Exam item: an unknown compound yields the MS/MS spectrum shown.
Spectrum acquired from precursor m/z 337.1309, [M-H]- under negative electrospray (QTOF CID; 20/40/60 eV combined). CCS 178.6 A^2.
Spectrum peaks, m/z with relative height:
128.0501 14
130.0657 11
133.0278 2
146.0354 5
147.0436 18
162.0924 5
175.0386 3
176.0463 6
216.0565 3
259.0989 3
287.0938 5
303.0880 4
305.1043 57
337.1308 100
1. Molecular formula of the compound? C18H18N4O3
2. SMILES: COC1Cc2ccccc2N(C(=O)c2cnc3c(cnn3C)c2O)C1
